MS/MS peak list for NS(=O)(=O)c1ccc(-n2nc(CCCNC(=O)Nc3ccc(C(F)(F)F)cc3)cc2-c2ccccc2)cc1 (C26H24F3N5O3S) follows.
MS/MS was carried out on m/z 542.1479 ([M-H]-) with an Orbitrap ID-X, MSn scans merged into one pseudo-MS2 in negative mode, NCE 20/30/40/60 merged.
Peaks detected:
381.1011 68
194.0487 999
160.0378 115
106.9807 41
80.9650 21
79.9572 855
